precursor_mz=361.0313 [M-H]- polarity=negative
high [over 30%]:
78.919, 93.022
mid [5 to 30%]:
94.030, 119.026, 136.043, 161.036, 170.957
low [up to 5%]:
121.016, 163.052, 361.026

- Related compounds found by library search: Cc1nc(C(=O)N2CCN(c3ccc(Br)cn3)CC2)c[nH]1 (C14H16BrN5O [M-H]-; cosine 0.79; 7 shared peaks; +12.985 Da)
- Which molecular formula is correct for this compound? C15H15BrN4O2
- Major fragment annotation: 170.957 C5H4BrN2-; 163.052 C8H7N2O2-; 161.036 C8H5N2O2-; 136.043 C7H6NO2-; 119.026 C6H3N2O-; 94.030 C5H4NO-; 78.919 Br-
- Determine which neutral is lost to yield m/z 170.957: C10H10N2O2
- Which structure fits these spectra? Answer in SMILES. n1cc(C(=O)N2CCN(c3ccc(Br)cn3)CC2)ccc1O
- Give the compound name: 5-[4-(5-bromopyridin-2-yl)piperazine-1-carbonyl]pyridin-2-ol
- MS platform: Bruker timsTOF Pro 2
- CE: 60 eV
- CCS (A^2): 185.3
